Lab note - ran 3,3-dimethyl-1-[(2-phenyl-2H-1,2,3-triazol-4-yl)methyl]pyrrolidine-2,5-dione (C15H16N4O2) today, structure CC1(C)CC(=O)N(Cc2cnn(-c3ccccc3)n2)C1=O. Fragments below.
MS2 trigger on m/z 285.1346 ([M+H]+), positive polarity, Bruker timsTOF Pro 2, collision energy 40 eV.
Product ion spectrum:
- Strong (above 30% of base peak): 103.0546,158.0717 [C9H8N3+]
- Medium (5-30%): 77.0395 [C6H5+]
- Weak (below 5%): 131.0608
